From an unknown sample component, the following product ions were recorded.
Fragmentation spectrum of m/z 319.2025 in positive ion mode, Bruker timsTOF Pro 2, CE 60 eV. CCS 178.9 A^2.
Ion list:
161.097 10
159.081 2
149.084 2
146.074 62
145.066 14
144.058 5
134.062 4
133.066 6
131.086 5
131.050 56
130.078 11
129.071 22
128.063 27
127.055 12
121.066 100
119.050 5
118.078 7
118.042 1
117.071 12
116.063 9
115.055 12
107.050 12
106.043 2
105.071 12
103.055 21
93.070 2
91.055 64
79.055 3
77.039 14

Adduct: [M+H]+
Formula: C18H26N2O3
Smiles: COc1ccc(C(NC(=O)NCC2CCCOC2)C2CC2)cc1
